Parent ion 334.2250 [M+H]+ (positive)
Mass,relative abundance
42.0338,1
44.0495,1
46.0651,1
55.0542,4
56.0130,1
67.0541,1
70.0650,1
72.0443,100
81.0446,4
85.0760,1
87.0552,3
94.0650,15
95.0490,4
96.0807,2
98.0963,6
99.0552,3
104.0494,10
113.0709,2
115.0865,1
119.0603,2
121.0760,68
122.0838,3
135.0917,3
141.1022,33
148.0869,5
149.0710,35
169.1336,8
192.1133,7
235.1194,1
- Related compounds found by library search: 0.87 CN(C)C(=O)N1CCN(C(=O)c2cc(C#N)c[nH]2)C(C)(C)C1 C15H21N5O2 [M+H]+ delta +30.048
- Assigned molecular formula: C17H27N5O2
- Formula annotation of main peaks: 149.0710 C8H9N2O+; 141.1022 C7H13N2O+; 121.0760 C7H9N2+; 94.0650 C6H8N+; 72.0443 C3H6NO+
- What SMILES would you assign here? CN(C)C(=O)N1CCN(C(=O)C2CCn3cncc3C2)C(C)(C)C1
- Title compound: 4-{5H,6H,7H,8H-imidazo[1,5-a]pyridine-7-carbonyl}-N,N,3,3-tetramethylpiperazine-1-carboxamide
- Instrument: Orbitrap ID-X
- Energy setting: NCE 60
